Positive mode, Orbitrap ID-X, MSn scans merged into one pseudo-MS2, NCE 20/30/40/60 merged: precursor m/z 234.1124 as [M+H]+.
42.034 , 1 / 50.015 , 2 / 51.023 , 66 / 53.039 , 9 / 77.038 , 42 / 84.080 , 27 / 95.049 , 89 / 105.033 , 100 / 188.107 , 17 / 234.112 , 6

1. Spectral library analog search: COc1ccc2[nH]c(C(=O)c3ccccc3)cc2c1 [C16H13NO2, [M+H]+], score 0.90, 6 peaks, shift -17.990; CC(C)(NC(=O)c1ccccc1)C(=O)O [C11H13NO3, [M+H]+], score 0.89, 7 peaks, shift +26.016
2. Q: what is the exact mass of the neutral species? 233.1052
3. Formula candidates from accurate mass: C13H15NO3 (-0.3 ppm), C6H15N7OS (-3.2 ppm), C8H16ClN5O (+3.4 ppm); 5 CHNOPSFCl formulas within 5 ppm
4. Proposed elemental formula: C13H15NO3
5. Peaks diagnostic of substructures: 105.033 = benzoyl; 77.038 = phenyl
6. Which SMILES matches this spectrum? CC1(C(=O)O)CCCN1C(=O)c1ccccc1
